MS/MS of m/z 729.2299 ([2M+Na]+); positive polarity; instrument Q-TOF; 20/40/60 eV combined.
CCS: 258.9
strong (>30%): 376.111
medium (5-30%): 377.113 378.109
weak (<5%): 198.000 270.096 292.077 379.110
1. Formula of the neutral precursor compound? C16H20FN3O3S
2. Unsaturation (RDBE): 8
3. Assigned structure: Cc1nc(C2(NS(=O)(=O)c3ccccc3F)CCCCCC2)no1
